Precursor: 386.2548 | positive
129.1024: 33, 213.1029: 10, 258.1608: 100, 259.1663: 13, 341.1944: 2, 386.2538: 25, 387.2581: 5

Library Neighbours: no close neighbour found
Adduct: [M+NH4]+
Candidate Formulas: C21H28N4O2 (-0.7 ppm), C15H34Cl2N6 (-3.3 ppm), C17H24N10 (+6.6 ppm), C21H33FO2S (+6.6 ppm), C18H31F3O4 (+9.6 ppm); 38 CHNOPSFCl formulas within 10 ppm
Formula: C21H28N4O2
Fragments: 258.1608 C15H20N3O+; 213.1029 C13H13N2O+; 129.1024 C6H13N2O+
Smiles: CC1CC1C(=O)NCCC(=O)Nc1nc2ccccc2n1C1CCCCC1
Name: N-(1-cyclohexyl-1H-1,3-benzodiazol-2-yl)-3-[(2-methylcyclopropyl)formamido]propanamide
Instrument: Bruker timsTOF Pro 2
Collision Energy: 20 eV
Ccs: 209.0
